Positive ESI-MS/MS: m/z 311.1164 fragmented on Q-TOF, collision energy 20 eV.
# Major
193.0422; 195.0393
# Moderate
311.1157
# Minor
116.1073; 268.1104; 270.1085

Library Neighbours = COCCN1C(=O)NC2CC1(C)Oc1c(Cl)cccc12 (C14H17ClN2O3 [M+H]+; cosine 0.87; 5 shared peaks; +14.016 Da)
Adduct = [M+H]+
Neutral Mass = 310.1084
Candidate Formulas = C15H19ClN2O3 (+2.3 ppm), C11H12F2N8O (-3.5 ppm), C13H16ClFN6 (-5.7 ppm); 45 CHNOPSFCl formulas within 10 ppm
Formula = C15H19ClN2O3
Rdbe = 7
Groups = alcohol, urea, benzene ring, aryl chloride
Smiles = Cc1cc2c(cc1Cl)C1CC(C)(O2)N(CCCO)C(=O)N1
